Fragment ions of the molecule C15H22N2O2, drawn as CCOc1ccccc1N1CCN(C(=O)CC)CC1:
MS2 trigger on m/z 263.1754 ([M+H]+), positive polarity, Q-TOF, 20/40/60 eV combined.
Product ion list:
263.1760:999[C15H23N2O2+] 207.1501:890[C12H19N2O+] 220.1342:585[C13H18NO2+] 126.0921:483[C7H12NO+] 136.0766:293[C8H10NO+] 164.1079:288[C10H14NO+] 120.0454:255[C7H6NO+] 118.0661:122[C8H8N+] 135.0690:118[C8H9NO+] 91.0553:85[C7H7+] 134.0610:80[C8H8NO+] 205.1341:50[C12H17N2O+] 106.0659:39[C7H8N+] 92.0516:37[C6H6N+] 80.0505:25[C5H6N+] 150.0920:24[C9H12NO+]
